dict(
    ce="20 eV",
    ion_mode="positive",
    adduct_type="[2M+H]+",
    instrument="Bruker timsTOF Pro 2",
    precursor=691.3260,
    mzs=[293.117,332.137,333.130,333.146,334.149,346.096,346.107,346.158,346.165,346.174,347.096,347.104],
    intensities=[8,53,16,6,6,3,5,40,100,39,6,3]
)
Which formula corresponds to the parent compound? C19H23NO5. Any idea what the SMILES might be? O=C(c1ccccc1OCC1CC1)N1CC2COCCC2(C(=O)O)C1. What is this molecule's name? (3aS,7aS)-2-[2-(cyclopropylmethoxy)benzoyl]-octahydropyrano[3,4-c]pyrrole-7a-carboxylic acid.
